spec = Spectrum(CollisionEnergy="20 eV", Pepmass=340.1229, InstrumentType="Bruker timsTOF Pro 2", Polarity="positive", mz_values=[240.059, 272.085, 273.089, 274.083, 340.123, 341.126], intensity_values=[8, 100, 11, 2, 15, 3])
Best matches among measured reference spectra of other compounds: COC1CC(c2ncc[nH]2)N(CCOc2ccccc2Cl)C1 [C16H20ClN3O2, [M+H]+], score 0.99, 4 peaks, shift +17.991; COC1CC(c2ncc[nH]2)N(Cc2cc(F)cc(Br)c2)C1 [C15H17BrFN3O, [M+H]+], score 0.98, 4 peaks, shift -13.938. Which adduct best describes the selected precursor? [M+H]+. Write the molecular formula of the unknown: C16H19ClFN3O2. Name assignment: 2-[(4R)-1-[2-(2-chloro-4-fluorophenoxy)ethyl]-4-methoxypyrrolidin-2-yl]-1H-imidazole. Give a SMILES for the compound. C1C(OC)CN(CCOc2ccc(F)cc2Cl)C1c1ncc[nH]1.
